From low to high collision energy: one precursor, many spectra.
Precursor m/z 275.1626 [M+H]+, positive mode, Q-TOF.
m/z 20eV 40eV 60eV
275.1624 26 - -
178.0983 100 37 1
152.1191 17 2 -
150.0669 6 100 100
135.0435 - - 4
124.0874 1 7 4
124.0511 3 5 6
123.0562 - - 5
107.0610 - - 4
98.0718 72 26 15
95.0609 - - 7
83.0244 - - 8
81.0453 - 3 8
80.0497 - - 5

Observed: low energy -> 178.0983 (C9H12N3O+) base peak; high energy -> 150.0669 (C7H8N3O+) base peak.
1. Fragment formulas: 178.0983 C9H12N3O+, 152.1191 C8H14N3+, 150.0669 C7H8N3O+, 98.0718 C4H8N3+
2. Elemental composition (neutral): C13H18N6O
3. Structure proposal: Cn1ccc(NC(=O)Nc2cc(C3CCC3)nn2C)n1
4. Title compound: 1-(3-cyclobutyl-1-methyl-1H-pyrazol-5-yl)-3-(1-methyl-1H-pyrazol-3-yl)urea
